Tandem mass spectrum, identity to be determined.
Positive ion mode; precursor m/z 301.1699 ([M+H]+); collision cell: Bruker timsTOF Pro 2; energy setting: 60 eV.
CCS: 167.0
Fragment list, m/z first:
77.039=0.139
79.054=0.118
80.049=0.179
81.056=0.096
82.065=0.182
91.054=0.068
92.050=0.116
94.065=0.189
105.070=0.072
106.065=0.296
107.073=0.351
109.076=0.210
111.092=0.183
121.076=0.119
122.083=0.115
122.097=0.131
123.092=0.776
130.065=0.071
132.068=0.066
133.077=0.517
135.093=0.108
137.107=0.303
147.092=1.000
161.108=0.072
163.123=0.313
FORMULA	C13H24N4O2S
SMILES	Cc1nn(C)c(C)c1C1CCCN1CCCS(N)(=O)=O
